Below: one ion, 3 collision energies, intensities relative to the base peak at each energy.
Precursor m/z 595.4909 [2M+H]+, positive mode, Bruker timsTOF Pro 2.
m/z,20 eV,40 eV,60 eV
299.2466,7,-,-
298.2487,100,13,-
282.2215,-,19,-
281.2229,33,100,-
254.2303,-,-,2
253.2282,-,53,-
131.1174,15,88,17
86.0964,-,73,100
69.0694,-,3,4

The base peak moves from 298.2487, C16H32N3O2+, at the lowest energy to 86.0964, C5H12N+, at the highest.
1. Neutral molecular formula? C16H31N3O2
2. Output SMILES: CC(C)(C)C(NC(=O)NCC1CCCCCCC1)C(N)=O
3. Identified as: (2S)-2-{[(cyclooctylmethyl)carbamoyl]amino}-3,3-dimethylbutanamide
